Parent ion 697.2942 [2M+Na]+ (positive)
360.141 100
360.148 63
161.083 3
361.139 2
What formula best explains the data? C18H19N5O2. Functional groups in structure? urea; benzene ring; furan. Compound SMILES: n1nc(CNC(=O)NC(c2ccccc2)c2ccco2)n2c1CCC2. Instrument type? Bruker timsTOF Pro 2. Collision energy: 40 eV. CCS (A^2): 255.1.
